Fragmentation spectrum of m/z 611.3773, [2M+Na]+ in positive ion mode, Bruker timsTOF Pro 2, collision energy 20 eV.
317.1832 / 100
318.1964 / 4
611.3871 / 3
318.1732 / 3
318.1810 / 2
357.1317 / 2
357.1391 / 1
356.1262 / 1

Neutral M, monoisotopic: 294.1943
State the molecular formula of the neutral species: C16H26N2O3
Proposed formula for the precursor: C32H52N4NaO6+
What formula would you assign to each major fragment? 317.1832 C16H26N2NaO3+
